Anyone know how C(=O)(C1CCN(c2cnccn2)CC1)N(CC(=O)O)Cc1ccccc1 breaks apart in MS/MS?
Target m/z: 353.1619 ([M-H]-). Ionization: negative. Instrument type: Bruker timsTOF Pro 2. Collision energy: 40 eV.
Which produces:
94.0414 100
164.0715 39
146.0603 21
186.0923 15
91.0555 15
162.1033 14
171.0687 14
131.0374 11
188.0822 10
204.1137 10
120.0563 9
184.1130 8
160.0875 8
97.0656 8
129.0701 6
200.1079 4
